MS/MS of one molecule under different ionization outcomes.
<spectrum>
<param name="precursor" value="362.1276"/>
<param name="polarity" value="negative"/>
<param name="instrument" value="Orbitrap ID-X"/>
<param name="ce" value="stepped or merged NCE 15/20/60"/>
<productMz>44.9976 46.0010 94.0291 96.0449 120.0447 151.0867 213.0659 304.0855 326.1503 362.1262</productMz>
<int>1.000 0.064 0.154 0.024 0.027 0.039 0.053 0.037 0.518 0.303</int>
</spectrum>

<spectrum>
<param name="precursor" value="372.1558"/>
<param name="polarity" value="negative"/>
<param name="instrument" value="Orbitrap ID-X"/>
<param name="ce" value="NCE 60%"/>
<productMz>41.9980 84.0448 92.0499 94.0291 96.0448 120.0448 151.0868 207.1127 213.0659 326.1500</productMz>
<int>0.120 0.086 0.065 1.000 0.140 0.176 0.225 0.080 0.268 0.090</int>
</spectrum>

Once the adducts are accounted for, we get 327.1582 from 362.1276 as [M+Cl]-, 327.1576 from 372.1558 as [M+HCOO]-.
FORMULA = C18H21N3O3
FRAGMENTS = from the [M+Cl]- precursor, 326.1503 C18H20N3O3-; 213.0659 C12H9N2O2-; 94.0291 C5H4NO-
NAME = 1-[2-(MORPHOLIN-4-YL)ETHYL]-6-OXO-N-PHENYL-1,6-DIHYDROPYRIDINE-3-CARBOXAMIDE
SMILES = c1ccccc1NC(=O)c1ccc(=O)n(CCN2CCOCC2)c1
